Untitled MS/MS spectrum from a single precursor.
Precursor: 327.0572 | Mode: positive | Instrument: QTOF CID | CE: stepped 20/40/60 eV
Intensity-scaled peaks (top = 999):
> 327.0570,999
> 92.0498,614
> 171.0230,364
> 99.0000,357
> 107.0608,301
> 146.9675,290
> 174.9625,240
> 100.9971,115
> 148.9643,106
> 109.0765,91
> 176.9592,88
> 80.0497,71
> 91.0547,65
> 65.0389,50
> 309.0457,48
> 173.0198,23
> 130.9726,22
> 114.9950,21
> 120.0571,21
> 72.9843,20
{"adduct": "[M+H]+", "formula": "C14H15ClN2O3S", "groups": "sulfonamide, benzene ring, pyridine, aryl chloride", "smiles": "CCOc1ccc(Cl)cc1S(=O)(=O)NCc1ccccn1"}
